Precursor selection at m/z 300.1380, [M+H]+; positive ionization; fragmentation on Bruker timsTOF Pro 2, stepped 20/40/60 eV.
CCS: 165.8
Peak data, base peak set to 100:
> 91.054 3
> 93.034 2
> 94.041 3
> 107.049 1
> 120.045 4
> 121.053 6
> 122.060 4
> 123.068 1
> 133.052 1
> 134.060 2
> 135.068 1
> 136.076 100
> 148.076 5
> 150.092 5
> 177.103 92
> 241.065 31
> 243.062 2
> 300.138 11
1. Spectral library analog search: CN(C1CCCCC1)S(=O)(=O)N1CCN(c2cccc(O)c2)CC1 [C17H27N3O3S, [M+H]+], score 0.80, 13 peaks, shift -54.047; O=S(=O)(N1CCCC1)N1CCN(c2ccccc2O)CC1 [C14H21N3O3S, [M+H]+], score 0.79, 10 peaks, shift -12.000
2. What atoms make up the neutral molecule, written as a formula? C13H21N3O3S
3. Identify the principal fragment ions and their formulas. 241.065 C10H13N2O3S+; 177.103 C10H13N2O+; 136.076 C8H10NO+
4. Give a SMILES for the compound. CCN(C)S(=O)(=O)N1CCN(c2cccc(O)c2)CC1
5. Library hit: N-ethyl-4-(3-hydroxyphenyl)-N-methylpiperazine-1-sulfonamide
